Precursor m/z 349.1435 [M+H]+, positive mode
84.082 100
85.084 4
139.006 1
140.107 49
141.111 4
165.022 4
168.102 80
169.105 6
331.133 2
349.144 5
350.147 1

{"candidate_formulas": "C17H21ClN4O2 (+2.6 ppm), C10H23F2N4O5P (-3.4 ppm), C11H26Cl2N4O4 (+8.9 ppm); 82 CHNOPSFCl formulas within 10 ppm", "formula": "C17H21ClN4O2", "fragments": "168.102 C9H14NO2+, 140.107 C8H14NO+, 84.082 C5H10N+", "smiles": "N1(C(=O)CC)CCCCC1C(=O)NCc1cn2cc(Cl)ccc2n1", "instrument": "Bruker timsTOF Pro 2", "collision_energy": "stepped 20/40/60 eV", "ccs": "179.9"}
